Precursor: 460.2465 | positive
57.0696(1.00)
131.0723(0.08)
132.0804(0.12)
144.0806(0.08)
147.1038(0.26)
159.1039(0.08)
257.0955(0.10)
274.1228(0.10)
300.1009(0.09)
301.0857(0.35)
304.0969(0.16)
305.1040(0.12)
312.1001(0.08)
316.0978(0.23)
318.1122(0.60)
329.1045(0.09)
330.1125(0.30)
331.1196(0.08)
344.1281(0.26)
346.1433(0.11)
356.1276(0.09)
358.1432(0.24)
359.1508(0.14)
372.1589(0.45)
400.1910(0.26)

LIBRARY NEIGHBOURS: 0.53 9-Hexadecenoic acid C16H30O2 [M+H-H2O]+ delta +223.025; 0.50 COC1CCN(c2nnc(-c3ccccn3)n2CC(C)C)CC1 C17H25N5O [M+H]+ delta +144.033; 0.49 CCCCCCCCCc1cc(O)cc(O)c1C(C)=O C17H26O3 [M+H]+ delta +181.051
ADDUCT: [M+H]+
FORMULA: C29H33NO4
CLASS: Terphenyls
GROUPS: carboxylic acid; alcohol; aniline nitrogen; benzene ring; pyrrolidine
SMILES: CC(C)(C)c1cc(-c2cc(-c3ccc(C(=O)O)cc3)ccc2OCCO)ccc1N1CCCC1
NAME: Trifarotene
INSTRUMENT: Orbitrap ID-X
COLLISION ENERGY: NCE 60
